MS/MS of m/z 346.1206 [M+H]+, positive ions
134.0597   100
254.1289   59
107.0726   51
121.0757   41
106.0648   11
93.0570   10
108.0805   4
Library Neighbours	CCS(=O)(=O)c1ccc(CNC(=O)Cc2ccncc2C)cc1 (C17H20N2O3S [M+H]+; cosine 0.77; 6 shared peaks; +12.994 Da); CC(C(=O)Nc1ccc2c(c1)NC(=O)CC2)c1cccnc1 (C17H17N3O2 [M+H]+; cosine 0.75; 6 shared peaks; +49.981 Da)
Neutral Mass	345.1147
Formula	C17H19N3O3S
Fragments	254.1289 C15H16N3O+, 134.0597 C8H8NO+, 121.0757 C7H9N2+, 107.0726 C7H9N+, 106.0648 C7H8N+
Groups	amide; aniline nitrogen; sulfonamide; benzene ring; pyridine
Smiles	Cc1ccc(CC(=O)Nc2cccc(N3CCCS3(=O)=O)c2)cn1
Instrument	Orbitrap ID-X
Collision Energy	NCE 60%
